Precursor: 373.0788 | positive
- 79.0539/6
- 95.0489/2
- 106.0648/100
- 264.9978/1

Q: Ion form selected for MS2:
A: [M+H]+
Q: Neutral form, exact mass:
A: 372.0715
Q: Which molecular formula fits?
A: C17H16N4O2S2
Q: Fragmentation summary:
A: 106.0648 C7H8N+; 79.0539 C6H7+
Q: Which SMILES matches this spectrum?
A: Cn1c2cc([S+](C)[O-])sc2c2cnn(Cc3cccc(N)c3)c(=O)c21
Q: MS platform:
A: Orbitrap ID-X
Q: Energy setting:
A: 60% (normalized)
